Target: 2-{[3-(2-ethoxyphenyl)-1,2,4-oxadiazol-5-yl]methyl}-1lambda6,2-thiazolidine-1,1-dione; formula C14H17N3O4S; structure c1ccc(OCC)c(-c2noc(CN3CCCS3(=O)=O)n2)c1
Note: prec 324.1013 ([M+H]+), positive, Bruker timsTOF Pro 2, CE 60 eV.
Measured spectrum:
big peaks (30-100%): 134.0277, 147.0560
mid-size peaks (5-30%): 70.0660, 92.0503, 119.0608, 120.0459, 131.0497, 135.0555, 161.0353, 175.0869, 186.1034
small peaks (0-5%): 77.0394, 80.0507, 93.0341, 104.0515, 119.0367, 146.0603, 158.0726, 174.0682, 186.0672
